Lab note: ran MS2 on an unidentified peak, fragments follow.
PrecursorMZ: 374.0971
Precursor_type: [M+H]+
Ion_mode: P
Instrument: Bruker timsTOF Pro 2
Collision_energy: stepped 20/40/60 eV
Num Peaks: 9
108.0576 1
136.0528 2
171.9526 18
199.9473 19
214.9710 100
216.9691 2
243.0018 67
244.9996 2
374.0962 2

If [M+H]+ is correct, the neutral compound is 374.0971 - 1.0073 = 373.0898 Da.
The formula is C16H24BrNO4 (+2.6 ppm, RDBE 5).
Observed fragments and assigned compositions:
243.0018 C10H12BrO2+, loss of C6H13NO2
214.9710 C8H8BrO2+, loss of C8H17NO2
199.9473 C7H5BrO2+, loss of C9H20NO2
171.9526 C6H5BrO+, loss of C10H20NO3
The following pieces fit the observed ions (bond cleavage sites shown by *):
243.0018 *Cc1cc(Br)c(OCC)c(OC)c1
199.9473 *Oc1c(Br)cc(*)cc1OC
Everything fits CCOc1c(Br)cc(CNCC2(O)CCOCC2)cc1OC, a C16H24BrNO4 molecule.
